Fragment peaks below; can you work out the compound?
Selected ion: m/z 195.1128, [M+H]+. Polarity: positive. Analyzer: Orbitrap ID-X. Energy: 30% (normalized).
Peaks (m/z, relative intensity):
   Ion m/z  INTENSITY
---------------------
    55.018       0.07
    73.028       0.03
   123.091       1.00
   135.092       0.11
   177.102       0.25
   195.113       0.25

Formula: C10H14N2O2
Smiles: O=C(O)CCn1ncc2c1CCCC2
